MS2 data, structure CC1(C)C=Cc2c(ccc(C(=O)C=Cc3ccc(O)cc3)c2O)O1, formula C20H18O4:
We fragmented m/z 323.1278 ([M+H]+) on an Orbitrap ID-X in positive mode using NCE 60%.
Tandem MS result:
strong (>30%): 161.023 [C9H5O3+] 203.070 [C12H11O3+]
medium (5-30%): 91.054 [C7H7+] 95.013 109.065 119.049 [C8H7O+] 119.085 [C9H11+] 129.070 [C10H9+] 133.028 [C8H5O2+] 147.044 [C9H7O2+] 147.080 [C10H11O+] 149.023 151.039 160.052 [C10H8O2+] 161.059 [C10H9O2+] 163.039 [C9H7O3+] 167.034 175.039 [C10H7O3+] 175.075 [C11H11O2+] 185.059 [C12H9O2+]
